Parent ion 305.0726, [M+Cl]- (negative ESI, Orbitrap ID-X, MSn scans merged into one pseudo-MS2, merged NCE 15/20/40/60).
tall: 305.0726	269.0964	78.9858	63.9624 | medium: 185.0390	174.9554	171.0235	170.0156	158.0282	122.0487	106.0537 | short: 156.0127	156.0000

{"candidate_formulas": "C13H11FN6 (+1.0 ppm), C12H18N2O3S (-2.3 ppm), C10H12F2N6O (-3.2 ppm), C13H19O4P (+4.1 ppm); 14 CHNOPSFCl formulas within 5 ppm", "formula": "C12H18N2O3S", "smiles": "CS(=O)(=O)c1ccc(NCC2(O)CCCC2)nc1"}
